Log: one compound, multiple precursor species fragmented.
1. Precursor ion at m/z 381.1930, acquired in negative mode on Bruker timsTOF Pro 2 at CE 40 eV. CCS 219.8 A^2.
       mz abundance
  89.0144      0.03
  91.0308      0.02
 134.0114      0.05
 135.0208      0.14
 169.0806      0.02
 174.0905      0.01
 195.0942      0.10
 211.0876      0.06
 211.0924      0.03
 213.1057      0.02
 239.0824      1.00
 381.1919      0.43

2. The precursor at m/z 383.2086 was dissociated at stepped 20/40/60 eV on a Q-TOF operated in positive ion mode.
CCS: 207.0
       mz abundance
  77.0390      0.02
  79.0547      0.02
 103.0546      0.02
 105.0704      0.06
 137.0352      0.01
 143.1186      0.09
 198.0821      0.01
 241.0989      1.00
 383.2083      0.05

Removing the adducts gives 382.2003 from 381.1930 as [M-H]-, 382.2013 from 383.2086 as [M+H]+.
Formula	C21H26N4O3
Fragments	from the [M-H]- precursor, 239.0824 C14H11N2O2-; 211.0876 C13H11N2O-; 195.0942 C13H11N2-; 135.0208 C6H3N2O2-; 134.0114 C6H2N2O2-
Smiles	Cc1ccc(Oc2ccc(NC(=O)N3CCN4CCOCC4C3)cn2)cc1C
Name	N-[6-(3,4-dimethylphenoxy)pyridin-3-yl]-octahydropyrazino[2,1-c][1,4]oxazine-8-carboxamide
